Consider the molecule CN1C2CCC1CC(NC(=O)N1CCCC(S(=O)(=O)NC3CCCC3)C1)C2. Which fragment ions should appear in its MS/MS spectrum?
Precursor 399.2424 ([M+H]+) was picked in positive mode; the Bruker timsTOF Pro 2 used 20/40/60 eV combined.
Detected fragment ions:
> 30 %: 124.113 167.119 399.244
5–30 %: 96.082 233.132
≤ 5 %: 98.097
